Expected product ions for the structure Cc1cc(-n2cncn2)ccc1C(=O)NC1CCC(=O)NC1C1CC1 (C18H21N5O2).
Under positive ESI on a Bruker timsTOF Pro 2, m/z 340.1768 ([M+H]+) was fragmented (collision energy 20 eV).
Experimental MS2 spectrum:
137.108:104[C8H13N2+] 138.092:32[C8H12NO+] 186.067:999[C10H8N3O+] 323.152:50[C18H19N4O2+] 340.178:321[C18H22N5O2+]
